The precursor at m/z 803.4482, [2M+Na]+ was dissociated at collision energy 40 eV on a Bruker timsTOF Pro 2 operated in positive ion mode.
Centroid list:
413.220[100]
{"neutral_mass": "390.2307", "formula": "C25H30N2O2", "fragments": "413.220 C25H30N2NaO2+"}
